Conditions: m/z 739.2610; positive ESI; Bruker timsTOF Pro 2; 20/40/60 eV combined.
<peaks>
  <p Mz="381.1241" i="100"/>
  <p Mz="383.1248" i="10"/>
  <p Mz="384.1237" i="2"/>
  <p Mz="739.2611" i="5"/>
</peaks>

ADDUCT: [2M+Na]+
FORMULA: C19H22N2O3S
FRAGMENTS: 381.1241 C19H22N2NaO3S+
